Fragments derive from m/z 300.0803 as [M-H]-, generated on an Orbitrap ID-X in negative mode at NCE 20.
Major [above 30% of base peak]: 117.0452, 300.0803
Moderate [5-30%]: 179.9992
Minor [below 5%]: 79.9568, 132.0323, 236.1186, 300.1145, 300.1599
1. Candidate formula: C15H15N3O2S
2. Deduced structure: N(c1cccc(CC)c1)S(=O)(=O)c1c[nH]c2ncccc12
